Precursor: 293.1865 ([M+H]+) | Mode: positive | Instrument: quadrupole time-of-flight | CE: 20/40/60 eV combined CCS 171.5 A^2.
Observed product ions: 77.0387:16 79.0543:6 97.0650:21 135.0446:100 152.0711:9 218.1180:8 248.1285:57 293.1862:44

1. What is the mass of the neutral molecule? 292.1787
2. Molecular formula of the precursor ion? C16H25N2O3+
3. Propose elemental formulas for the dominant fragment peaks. 248.1285 C14H18NO3+, 152.0711 C8H10NO2+, 135.0446 C8H7O2+, 97.0650 C6H9O+, 77.0387 C6H5+
4. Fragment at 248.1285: C14H18NO3+
5. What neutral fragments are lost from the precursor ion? C2H7N (dimethylamine or ethylamine) to 248.1285
6. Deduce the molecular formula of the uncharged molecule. C16H24N2O3
7. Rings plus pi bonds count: 6
8. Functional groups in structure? amide, tertiary amine, furan
9. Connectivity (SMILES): CN(C)C1(CNC(=O)c2occ3c2CCC3)CCOCC1
10. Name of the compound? N-{[4-(dimethylamino)oxan-4-yl]methyl}-4H,5H,6H-cyclopenta[c]furan-1-carboxamide
